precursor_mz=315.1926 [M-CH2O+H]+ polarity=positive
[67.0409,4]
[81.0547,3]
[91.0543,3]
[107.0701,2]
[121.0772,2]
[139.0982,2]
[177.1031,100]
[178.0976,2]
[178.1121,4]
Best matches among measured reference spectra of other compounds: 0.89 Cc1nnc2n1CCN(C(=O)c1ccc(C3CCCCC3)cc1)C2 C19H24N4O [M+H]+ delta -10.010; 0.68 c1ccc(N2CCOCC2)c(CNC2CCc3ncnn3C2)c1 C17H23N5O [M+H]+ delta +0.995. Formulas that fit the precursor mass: C17H24N6O2 (-0.5 ppm), C22H26F2O (+2.1 ppm), C16H29ClN4O2 (-5.9 ppm), C15H23F3N6 (+6.6 ppm), C9H29ClN10S (-7.8 ppm); 36 CHNOPSFCl formulas within 10 ppm. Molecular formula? C17H24N6O2. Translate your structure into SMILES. COC1CN(C(=O)c2cc(C3CCCCC3)n[nH]2)CC1c1c[nH]nn1. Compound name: 4-[(3S,4S)-1-(3-cyclohexyl-1H-pyrazole-5-carbonyl)-4-methoxypyrrolidin-3-yl]-1H-1,2,3-triazole. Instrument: Bruker timsTOF Pro 2. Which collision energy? 60 eV. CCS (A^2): 180.5.
